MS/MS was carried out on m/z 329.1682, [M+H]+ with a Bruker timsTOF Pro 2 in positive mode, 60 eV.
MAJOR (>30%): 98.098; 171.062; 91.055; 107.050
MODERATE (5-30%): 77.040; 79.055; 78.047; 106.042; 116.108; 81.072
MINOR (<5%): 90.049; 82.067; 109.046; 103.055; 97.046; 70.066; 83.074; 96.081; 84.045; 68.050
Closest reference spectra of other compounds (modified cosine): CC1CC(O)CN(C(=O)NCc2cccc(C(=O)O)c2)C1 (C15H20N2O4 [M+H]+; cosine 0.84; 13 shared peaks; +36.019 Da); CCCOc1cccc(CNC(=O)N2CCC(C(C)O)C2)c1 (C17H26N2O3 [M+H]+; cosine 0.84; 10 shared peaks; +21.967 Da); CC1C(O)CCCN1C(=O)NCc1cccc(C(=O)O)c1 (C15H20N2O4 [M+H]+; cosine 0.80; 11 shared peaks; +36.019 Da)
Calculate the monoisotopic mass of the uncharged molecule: 328.1598
What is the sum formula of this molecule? C16H22F2N2O3
What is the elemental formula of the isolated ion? C16H23F2N2O3+
Fragmentation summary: 171.062 C9H9F2O+, 116.108 C6H14NO+, 98.098 C6H12N+, 82.067 C5H8N+, 81.072 C6H9+
Canonical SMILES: CC1CN(C(=O)NCc2cccc(OCC(F)F)c2)CC(C)O1
